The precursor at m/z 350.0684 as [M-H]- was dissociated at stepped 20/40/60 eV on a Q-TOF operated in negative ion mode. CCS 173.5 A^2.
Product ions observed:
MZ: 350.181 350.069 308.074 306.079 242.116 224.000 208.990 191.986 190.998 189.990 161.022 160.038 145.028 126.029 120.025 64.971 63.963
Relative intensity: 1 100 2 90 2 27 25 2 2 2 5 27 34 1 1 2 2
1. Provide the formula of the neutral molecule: C14H16F3NO4S
2. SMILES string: OC(=O)CCC1CCCN1S(=O)(=O)c1cccc(C(F)(F)F)c1
